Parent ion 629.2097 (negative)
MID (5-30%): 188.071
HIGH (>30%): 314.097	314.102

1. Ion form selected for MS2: [2M-H]-
2. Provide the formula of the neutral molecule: C15H16F3NO3
3. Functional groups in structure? amide; alcohol; benzene ring; furan; trifluoromethyl
4. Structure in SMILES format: Cc1cc2cc(C(=O)NCCC(O)C(F)(F)F)oc2cc1C
5. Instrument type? Bruker timsTOF Pro 2
6. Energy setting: stepped 20/40 eV
7. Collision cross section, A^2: 224.2
